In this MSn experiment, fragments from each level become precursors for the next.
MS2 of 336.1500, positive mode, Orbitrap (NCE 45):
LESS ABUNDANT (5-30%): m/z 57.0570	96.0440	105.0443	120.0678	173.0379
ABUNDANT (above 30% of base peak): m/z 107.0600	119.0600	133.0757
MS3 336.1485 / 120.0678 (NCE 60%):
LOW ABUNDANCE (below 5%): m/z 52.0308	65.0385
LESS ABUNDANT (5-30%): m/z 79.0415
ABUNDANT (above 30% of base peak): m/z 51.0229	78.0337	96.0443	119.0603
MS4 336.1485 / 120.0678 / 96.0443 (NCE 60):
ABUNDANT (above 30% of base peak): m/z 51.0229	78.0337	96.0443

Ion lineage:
C15H22N5O2S+, minus C8H14N3O2S gives C7H8N2+
Question: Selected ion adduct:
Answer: [M+H]+
Question: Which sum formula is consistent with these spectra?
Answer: C15H21N5O2S
Question: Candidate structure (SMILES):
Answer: C1C(N(C)S(=O)(=O)c2c(C)nn(C)c2C)CN1c1ccccn1
